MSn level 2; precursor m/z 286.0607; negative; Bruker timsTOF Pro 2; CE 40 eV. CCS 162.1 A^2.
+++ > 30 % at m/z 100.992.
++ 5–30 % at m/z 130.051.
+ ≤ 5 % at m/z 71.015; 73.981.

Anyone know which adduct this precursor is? [M-H]-
Candidate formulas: C10H14FN5S2 (+1.8 ppm), C11H14ClN3O4 (+2.4 ppm), C8H18ClN3O4S (-9.3 ppm); 42 CHNOPSFCl formulas within 10 ppm
Molecular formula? C11H14ClN3O4
What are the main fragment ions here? 130.051 C5H8NO3-; 100.992 C3H2ClN2-; 71.015 C3H3O2-
What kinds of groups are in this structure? carboxylic acid, amide, morpholine, pyrazole, aryl chloride
Structure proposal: O=C(O)C1COCCN1C(=O)CCn1cc(Cl)cn1
